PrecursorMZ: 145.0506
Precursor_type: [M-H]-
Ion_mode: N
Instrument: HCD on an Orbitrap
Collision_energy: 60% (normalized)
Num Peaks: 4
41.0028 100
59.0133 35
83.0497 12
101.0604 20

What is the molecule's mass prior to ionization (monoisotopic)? 146.0579
Neutral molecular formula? C6H10O4
Fragmentation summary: 101.0604 C5H9O2-, 83.0497 C5H7O-, 59.0133 C2H3O2-, 41.0028 C2HO-
Classification: Lipids and lipid-like molecules > Fatty Acyls > Fatty acids and conjugates
Annotated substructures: carboxylic acid
Common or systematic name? 3-METHYLGLUTARIC ACID
Which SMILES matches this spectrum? CC(CC(=O)O)CC(=O)O
